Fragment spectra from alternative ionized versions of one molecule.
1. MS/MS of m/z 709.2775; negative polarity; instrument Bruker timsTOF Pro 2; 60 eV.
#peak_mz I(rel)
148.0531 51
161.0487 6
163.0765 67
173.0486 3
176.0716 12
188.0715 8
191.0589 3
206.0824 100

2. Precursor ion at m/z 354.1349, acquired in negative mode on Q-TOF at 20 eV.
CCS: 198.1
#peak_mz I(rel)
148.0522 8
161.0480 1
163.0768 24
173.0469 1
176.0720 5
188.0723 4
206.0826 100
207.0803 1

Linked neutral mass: 355.1424 from 709.2775 as [2M-H]-, 355.1422 from 354.1349 as [M-H]-
formula: C20H21NO5
fragments: from the [2M-H]- precursor, 206.0824 C11H12NO3-; 188.0715 C11H10NO2-; 176.0716 C10H10NO2-; 163.0765 C10H11O2-; 148.0531 C9H8O2-
smiles: COc1ccc2c(c1)CC(C(=O)NCC(C(=O)O)c1ccccc1)CO2
